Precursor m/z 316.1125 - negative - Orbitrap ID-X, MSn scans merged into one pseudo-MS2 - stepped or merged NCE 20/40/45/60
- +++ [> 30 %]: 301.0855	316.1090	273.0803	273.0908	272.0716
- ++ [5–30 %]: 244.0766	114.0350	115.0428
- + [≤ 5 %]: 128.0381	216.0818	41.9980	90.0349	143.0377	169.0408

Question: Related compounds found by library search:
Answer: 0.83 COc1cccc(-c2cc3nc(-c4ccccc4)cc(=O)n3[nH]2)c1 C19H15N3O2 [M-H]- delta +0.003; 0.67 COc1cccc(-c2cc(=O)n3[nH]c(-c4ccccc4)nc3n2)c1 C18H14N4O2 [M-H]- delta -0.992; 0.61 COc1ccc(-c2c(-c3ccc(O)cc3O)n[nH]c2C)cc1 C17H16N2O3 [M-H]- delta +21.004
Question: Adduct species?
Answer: [M-H]-
Question: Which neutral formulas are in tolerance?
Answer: C16H19N3O2S (-0.1 ppm), C24H15N (-2.1 ppm), C11H20ClN7S (+2.6 ppm); 24 CHNOPSFCl formulas within 5 ppm
Question: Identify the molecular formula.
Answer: C16H19N3O2S
Question: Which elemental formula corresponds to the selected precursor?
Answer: C16H18N3O2S-
Question: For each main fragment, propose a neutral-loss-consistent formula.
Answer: 115.0428 C8H5N-, 114.0350 C8H4N-
Question: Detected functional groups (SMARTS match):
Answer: amide; thioether; benzene ring; pyrimidine
Question: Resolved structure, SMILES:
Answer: CC(C)(C)c1ccc(NC(=O)CSc2nccc(=O)[nH]2)cc1
